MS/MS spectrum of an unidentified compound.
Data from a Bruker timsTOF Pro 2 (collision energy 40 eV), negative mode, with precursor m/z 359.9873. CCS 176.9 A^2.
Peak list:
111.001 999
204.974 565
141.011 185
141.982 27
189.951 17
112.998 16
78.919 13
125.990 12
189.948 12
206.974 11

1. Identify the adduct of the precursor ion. [M-H]-
2. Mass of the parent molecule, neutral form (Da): 360.9942
3. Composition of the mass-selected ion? C14H12Cl2NO4S-
4. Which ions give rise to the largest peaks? 204.974 C7H6ClO3S-; 141.011 C7H6ClO-; 111.001 C6H4Cl-
5. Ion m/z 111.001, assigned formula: C6H4Cl-
6. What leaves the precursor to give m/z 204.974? C7H6ClNO
7. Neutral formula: C14H13Cl2NO4S
8. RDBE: 8
9. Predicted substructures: phenol; methoxy; aniline nitrogen; sulfonamide; benzene ring; aryl chloride
10. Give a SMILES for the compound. COc1ccc(S(=O)(=O)Nc2cc(Cl)cc(C)c2O)cc1Cl
